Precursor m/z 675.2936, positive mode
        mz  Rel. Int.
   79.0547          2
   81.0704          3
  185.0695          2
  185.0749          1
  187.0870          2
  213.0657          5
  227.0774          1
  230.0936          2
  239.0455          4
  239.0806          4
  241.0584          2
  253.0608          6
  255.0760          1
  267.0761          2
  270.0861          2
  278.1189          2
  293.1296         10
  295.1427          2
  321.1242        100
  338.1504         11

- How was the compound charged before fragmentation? [2M+H]+
- Predicted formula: C19H19N3O3
- Elemental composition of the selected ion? C38H39N6O6+
- Major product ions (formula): 338.1504 C19H20N3O3+, 321.1242 C19H17N2O3+, 293.1296 C18H17N2O2+
- Structure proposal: NC(=O)c1cccc(Oc2ccc(NC(=O)C3CC3C3CC3)cn2)c1
- Instrument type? Bruker timsTOF Pro 2
- Which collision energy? 60 eV
- CCS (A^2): 258.3
